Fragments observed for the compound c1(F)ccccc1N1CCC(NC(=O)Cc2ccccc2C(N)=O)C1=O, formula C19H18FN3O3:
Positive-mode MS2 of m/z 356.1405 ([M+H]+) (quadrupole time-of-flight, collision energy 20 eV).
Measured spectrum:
S (> 30 %):
162.056,339.115
M (5–30 %):
124.056,134.061,195.093,228.066
W (≤ 5 %):
145.029,338.131,356.141
